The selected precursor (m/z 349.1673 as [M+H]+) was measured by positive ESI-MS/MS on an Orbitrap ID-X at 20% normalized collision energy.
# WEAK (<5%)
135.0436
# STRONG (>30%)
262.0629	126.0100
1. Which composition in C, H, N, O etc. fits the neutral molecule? C19H25ClN2O2
2. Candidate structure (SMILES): O(C)c1cc(CNCCCCC)ccc1OCc1ccc(Cl)nc1
